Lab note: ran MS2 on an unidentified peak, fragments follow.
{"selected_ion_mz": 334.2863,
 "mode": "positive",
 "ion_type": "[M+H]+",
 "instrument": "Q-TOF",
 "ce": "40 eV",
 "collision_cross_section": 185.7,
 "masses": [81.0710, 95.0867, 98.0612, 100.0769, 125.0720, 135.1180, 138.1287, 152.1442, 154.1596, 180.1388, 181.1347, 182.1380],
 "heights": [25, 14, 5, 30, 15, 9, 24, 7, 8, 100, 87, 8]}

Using [M+H]+, the arithmetic 334.2863 - 1.0073 gives 333.2790 Da for M.
10 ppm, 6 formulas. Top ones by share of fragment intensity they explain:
C17H36FN3O2 -0.4 ppm, 12%
C18H40NO2P -1.9 ppm, 12%
C20H35N3O +3.0 ppm, 98%
C17H39N3OS -7.1 ppm, 12%
C13H32FN9 +7.7 ppm, 54%
Only C20H35N3O explains m/z 181.1347, assigning it to C10H17N2O+; C13H32FN9 does not.
Final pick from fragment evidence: C20H35N3O, at +3.0 ppm, RDBE 5.
Consistent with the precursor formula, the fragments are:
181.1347 C10H17N2O+, loss of C10H19N
180.1388 C11H18NO+, loss of C9H18N2
138.1287 C9H16N+, loss of C11H20N2O
100.0769 C5H10NO+, loss of C15H26N2
81.0710 C6H9+, loss of C14H27N3O
Parts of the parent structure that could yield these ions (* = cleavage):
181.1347 *C(=O)NC1CCN(CC(=C)C)CC1
180.1388 *C(=O)N1CCCC1C1CCCCC1
138.1287 *C1CCN(CC(=C)C)CC1
100.0769 *C(=O)N1CCCC1*
Result: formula C20H35N3O, SMILES C=C(C)CN1CCC(NC(=O)N2CCCC2C2CCCCC2)CC1
